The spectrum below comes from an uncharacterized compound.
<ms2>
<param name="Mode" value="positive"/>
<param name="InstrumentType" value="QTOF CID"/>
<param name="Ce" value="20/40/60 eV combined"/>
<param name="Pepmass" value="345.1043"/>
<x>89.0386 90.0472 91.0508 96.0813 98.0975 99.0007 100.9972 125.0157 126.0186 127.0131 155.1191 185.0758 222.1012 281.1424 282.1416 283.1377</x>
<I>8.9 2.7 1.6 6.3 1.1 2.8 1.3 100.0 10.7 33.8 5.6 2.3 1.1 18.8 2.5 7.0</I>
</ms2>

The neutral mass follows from [M+H]+ as 345.1043 - 1.0073 = 344.0970 Da.
10 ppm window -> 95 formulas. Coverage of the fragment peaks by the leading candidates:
C9H16F3N6O3P -1.0 ppm, 91%
C15H21ClN2O3S +2.6 ppm, 100%
C14H21N2O4PS +3.1 ppm, 100%
Explained-intensity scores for C15H21ClN2O3S and C14H21N2O4PS are indistinguishable; the molecular formula is C15H21ClN2O3S (+2.6 ppm, RDBE 6).
What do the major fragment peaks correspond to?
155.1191 C8H15N2O+, loss of C7H7ClO2S
125.0157 C7H6Cl+, loss of C8H16N2O3S; chlorobenzyl
96.0813 C6H10N+, loss of C9H12ClNO3S
89.0386 C7H5+, loss of C8H17ClN2O3S
Product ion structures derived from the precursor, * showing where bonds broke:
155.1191 *N1CCC(CNC(C)=O)CC1
125.0157 *Cc1ccccc1Cl
96.0813 *CC1CCN(*)CC1
89.0386 *Cc1ccccc1*
Output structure CC(=O)NCC1CCN(S(=O)(=O)Cc2ccccc2Cl)CC1, formula C15H21ClN2O3S.
